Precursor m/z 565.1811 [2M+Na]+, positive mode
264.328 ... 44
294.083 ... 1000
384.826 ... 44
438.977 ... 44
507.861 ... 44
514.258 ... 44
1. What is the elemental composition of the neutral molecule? C14H13N3O3
2. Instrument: Bruker timsTOF Pro 2
3. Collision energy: 40 eV
4. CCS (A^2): 217.4
